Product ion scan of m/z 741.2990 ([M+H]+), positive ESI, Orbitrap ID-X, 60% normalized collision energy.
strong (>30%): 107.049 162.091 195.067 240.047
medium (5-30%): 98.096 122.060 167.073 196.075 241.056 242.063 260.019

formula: C37H48N4O8S2
fragments: 260.019 C12H6NO6+, 162.091 C10H12NO+, 122.060 C7H8NO+, 107.049 C7H7O+, 98.096 C6H12N+
rdbe: 16
name: Odevixibat
smiles: CCCCC1(CCCC)CN(c2ccccc2)c2cc(SC)c(OCC(=O)NC(C(=O)NC(CC)C(=O)O)c3ccc(O)cc3)cc2S(=O)(=O)N1
